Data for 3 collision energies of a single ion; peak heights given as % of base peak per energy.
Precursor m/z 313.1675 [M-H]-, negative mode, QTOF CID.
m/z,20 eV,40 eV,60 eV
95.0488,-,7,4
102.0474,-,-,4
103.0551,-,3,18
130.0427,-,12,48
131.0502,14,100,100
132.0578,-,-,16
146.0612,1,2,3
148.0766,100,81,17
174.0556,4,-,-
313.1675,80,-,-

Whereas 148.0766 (C9H10NO-) is the most intense fragment under gentle conditions, 131.0502 (C9H7O-) prevails under harsh ones.
Fragments: 148.0766 C9H10NO-; 132.0578 C7H6N3-; 131.0502 C9H7O-; 130.0427 C7H4N3-; 103.0551 C8H7-
Formula: C17H22N4O2
Smiles: c1(C)cc(NC(=O)NC2CCc3c(O)cccc32)nn1C(C)C
